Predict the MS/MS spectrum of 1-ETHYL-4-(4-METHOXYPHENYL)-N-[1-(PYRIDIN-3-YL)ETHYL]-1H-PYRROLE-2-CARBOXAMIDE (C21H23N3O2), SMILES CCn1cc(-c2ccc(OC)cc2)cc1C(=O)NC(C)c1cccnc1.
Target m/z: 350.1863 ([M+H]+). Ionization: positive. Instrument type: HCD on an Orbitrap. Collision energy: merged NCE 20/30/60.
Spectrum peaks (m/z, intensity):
106.065/0.20 <C7H8N+>
149.071/0.11 <C8H9N2O+>
172.075/0.09 <C11H10NO+>
173.083/0.15 <C11H11NO+>
174.091/0.09 <C11H12NO+>
185.083/0.10 <C12H11NO+>
186.091/0.07 <C12H12NO+>
200.107/0.07 <C13H14NO+>
201.115/0.11 <C13H15NO+>
202.123/1.00 <C13H16NO+>
228.102/0.30 <C14H14NO2+>
350.186/0.96 <C21H24N3O2+>
